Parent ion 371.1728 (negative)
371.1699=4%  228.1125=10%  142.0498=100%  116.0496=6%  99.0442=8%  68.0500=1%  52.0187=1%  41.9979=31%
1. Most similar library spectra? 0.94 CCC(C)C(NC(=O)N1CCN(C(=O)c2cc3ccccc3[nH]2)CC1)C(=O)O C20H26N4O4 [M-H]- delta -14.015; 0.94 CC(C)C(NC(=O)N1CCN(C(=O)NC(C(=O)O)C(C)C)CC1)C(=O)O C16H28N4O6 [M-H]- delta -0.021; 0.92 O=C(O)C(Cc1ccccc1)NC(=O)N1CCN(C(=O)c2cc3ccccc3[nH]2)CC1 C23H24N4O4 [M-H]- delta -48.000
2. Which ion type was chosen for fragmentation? [M-H]-
3. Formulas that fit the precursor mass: C19H24N4O4 (+0.9 ppm), C15H31F2N2O2PS (-3.0 ppm), C15H32O8S (-4.6 ppm); 35 CHNOPSFCl formulas within 5 ppm
4. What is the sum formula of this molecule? C19H24N4O4
5. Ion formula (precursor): C19H23N4O4-
6. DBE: 10
7. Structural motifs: carboxylic acid, amide, urea, benzene ring, indole, piperazine
8. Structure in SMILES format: CC(C)C(NC(=O)N1CCN(C(=O)c2cc3ccccc3[nH]2)CC1)C(=O)O
9. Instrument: Orbitrap ID-X
10. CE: NCE 20/30/60 merged
